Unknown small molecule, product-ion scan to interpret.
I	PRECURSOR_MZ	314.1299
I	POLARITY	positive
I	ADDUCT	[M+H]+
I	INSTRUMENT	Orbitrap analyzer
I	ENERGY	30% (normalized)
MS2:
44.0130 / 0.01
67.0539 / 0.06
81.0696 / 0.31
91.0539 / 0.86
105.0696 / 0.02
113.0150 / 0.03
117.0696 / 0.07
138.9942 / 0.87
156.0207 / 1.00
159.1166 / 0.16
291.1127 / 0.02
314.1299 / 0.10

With [M+H]+ as the ion type, we get M = 314.1299 - 1.0073 = 313.1226.
My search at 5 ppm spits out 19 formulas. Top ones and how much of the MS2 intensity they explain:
C8H18F2N7O2P -0.5 ppm, 74%
C18H20NO2P -1.7 ppm, 100%
C10H16FN9S -2.3 ppm, 98%
C19H20ClNO -2.3 ppm, 100%
No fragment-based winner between C19H20ClNO and C18H20NO2P; C19H20ClNO is assigned (-2.3 ppm, RDBE 10).
Fragments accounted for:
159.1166 C12H15+, loss of C7H6ClNO
156.0207 C7H7ClNO+, loss of C12H14
138.9942 C7H4ClO+, loss of C12H17N
91.0539 C7H7+, loss of C12H14ClNO
81.0696 C6H9+, loss of C13H12ClNO
Fragment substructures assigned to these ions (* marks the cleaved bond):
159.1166 *CC1(c2ccccc2)CCCC1
156.0207 *NC(=O)c1ccc(Cl)cc1
138.9942 *C(=O)c1ccc(Cl)cc1
81.0696 *CC1(*)CCCC1
Solution: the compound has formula C19H20ClNO and SMILES O=C(NCC1(c2ccccc2)CCCC1)c1ccc(Cl)cc1.
